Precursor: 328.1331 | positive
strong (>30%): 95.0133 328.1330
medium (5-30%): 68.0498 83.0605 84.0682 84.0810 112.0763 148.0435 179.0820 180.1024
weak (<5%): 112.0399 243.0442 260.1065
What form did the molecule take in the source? [M+H]+
Formula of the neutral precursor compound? C14H21N3O4S
Major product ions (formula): 179.0820 C9H11N2O2+; 95.0133 C5H3O2+; 84.0810 C5H10N+
SMILES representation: O=C(c1ccco1)N1CCN(S(=O)(=O)N2CCCCC2)CC1
Which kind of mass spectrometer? Bruker timsTOF Pro 2
CE: stepped 20/40/60 eV
CCS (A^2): 171.5
